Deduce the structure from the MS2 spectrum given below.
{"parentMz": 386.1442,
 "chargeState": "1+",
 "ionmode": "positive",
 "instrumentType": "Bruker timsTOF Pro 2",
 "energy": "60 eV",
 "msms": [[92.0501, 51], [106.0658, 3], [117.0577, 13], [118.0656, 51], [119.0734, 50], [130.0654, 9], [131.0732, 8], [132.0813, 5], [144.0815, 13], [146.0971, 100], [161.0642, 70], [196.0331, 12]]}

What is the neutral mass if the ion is [M+H]+? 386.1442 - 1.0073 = 385.1369 Da.
formula_candidates=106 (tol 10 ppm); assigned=C21H21ClFN3O; error=+3.1 ppm; rdbe=12
Which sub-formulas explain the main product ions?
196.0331 C10H8ClFN+, loss of C11H14N2O
161.0642 C10H8FN+, loss of C11H14ClN2O
131.0732 C9H9N+, loss of C12H13ClFN2O
130.0654 C9H8N+, loss of C12H14ClFN2O; indolylmethyl (quinolinium)
119.0734 C8H9N+, loss of C13H13ClFN2O
118.0656 C8H8N+, loss of C13H14ClFN2O
117.0577 C8H7N+, loss of C13H15ClFN2O
Fragment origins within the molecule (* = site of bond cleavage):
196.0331 *CCc1c[nH]c2cc(F)c(Cl)cc12
161.0642 *CCc1c[nH]c2cc(F)c(*)cc12
The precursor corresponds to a C21H21ClFN3O species with structure O=C(NCCc1c[nH]c2cc(F)c(Cl)cc12)C1(c2cccnc2)CCCC1.
